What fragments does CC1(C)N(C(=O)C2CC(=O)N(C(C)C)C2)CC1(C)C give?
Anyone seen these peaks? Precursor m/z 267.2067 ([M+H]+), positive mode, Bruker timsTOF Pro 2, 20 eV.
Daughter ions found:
high (> 30 %): 154.087 [C8H12NO2+]	183.113 [C9H15N2O2+]	196.134 [C11H18NO2+] | mid (5–30 %): 84.045 [C4H6NO+]	112.040 [C5H6NO2+]	126.092 [C7H12NO+]	141.067 [C6H9N2O2+]	211.145 [C11H19N2O2+]	267.207 [C15H27N2O2+] | low (≤ 5 %): 72.082 [C4H10N+]	97.102 [C7H13+]
Collision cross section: 166.5
